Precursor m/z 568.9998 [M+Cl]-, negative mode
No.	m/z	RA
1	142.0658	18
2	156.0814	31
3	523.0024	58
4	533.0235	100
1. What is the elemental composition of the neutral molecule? C25H18Cl3FN2O4
2. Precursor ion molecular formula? C25H18Cl4FN2O4-
3. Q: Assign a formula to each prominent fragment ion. 533.0235 C25H17Cl3FN2O4-, 156.0814 C11H10N-, 142.0658 C10H8N-
4. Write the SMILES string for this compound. Cc1cn(C(=O)c2c(-c3c(Cl)cc(Cl)cc3Cl)noc2C(C)(C)F)c2cccc(C=CC(=O)O)c12
5. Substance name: Safusidenib
6. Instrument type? Orbitrap ID-X
7. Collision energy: merged NCE 15/20/60
